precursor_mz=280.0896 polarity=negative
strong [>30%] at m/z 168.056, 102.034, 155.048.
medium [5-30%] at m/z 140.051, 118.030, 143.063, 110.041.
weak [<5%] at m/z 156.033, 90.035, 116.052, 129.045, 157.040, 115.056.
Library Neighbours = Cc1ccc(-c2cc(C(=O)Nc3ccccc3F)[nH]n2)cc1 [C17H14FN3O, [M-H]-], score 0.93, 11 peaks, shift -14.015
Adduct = [M-H]-
Neutral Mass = 281.0964
Candidate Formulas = C16H12FN3O (+1.6 ppm), C8H19N5O2S2 (-4.1 ppm), C16H15N3S (-6.4 ppm), C10H14F3N3O3 (-6.6 ppm); 25 CHNOPSFCl formulas within 10 ppm
Formula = C16H12FN3O
Fragments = 168.056 C10H6N3-; 118.030 C7H4NO-; 110.041 C6H5FN-; 102.034 C7H4N-; 90.035 C6H4N-
Smiles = n1[nH]c(-c2ccccc2)cc1C(=O)Nc1ccccc1F
Instrument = Bruker timsTOF Pro 2
Collision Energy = 60 eV
Ccs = 165.5
